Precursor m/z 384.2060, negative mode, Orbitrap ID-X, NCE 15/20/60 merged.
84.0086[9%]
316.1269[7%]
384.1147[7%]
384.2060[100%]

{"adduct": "[M+Cl]-", "formula": "C19H31N3O3", "groups": "amide, urea, piperidine", "smiles": "CC(C)(CNC(=O)NC1CCN(C(=O)C2CC2)CC1)C1=CCOCC1"}
